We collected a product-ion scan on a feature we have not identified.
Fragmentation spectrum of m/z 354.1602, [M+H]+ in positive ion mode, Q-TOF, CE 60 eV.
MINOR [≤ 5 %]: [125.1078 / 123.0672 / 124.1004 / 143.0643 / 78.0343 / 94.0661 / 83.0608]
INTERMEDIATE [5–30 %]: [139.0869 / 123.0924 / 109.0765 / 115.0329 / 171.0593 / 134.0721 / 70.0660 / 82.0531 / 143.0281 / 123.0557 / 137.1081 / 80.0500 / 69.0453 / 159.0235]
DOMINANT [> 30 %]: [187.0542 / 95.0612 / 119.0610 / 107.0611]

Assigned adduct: [M+H]+. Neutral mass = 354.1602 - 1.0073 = 353.1529 Da.
Exam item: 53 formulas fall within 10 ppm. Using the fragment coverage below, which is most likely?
C10H18F3N9O2 -1.8 ppm, 87%
C15H23N5O3S +2.2 ppm, 96%
C11H22F2N7O2P -3.2 ppm, 88%
C15H23N5O3S is favoured by the fragmentation data (+2.2 ppm; RDBE 7).
The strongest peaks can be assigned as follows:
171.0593 C7H11N2OS+, loss of C8H13N3O2
139.0869 C7H11N2O+, loss of C8H13N3O2S
134.0721 C7H8N3+, loss of C8H16N2O3S
123.0924 C7H11N2+, loss of C8H13N3O3S
119.0610 C7H7N2+, loss of C8H17N3O3S
115.0329 C4H7N2S+, loss of C11H17N3O3
109.0765 C6H9N2+, loss of C9H15N3O3S
107.0611 C6H7N2+, loss of C9H17N3O3S
95.0612 C5H7N2+, loss of C10H17N3O3S
Bond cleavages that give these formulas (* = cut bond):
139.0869 *C(CC(*)c1ncc[nH]1)OC
134.0721 *C1CC(c2ncc[nH]2)N(*)C1
123.0924 *c1c(C)nn(CC)c1C
The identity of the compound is CCn1nc(C)c(S(=O)(=O)N2CC(OC)CC2c2ncc[nH]2)c1C, formula C15H23N5O3S.
